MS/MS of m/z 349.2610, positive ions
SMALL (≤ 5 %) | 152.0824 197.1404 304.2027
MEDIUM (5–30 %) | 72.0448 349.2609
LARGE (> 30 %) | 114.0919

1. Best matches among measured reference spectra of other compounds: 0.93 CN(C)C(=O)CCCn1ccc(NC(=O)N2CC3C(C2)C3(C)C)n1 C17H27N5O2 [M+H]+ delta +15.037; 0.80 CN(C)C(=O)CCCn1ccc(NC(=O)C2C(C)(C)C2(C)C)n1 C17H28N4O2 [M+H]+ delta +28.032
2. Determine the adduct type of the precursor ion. [M+H]+
3. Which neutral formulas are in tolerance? C18H37ClN2O2 (-1.8 ppm), C19H32N4O2 (+3.4 ppm), C14H33ClN8 (+5.9 ppm); 12 CHNOPSFCl formulas within 10 ppm
4. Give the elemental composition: C19H32N4O2
5. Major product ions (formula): 304.2027 C17H26N3O2+; 152.0824 C7H10N3O+; 114.0919 C6H12NO+; 72.0448 C3H6NO+
6. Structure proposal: CC(C)C1CCC(C(=O)Nc2ccn(CCCC(=O)N(C)C)n2)CC1
7. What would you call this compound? (1r,4r)-N-{1-[3-(dimethylcarbamoyl)propyl]-1H-pyrazol-3-yl}-4-(propan-2-yl)cyclohexane-1-carboxamide
8. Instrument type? Bruker timsTOF Pro 2
9. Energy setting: stepped 20/40/60 eV
10. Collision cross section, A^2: 196.1
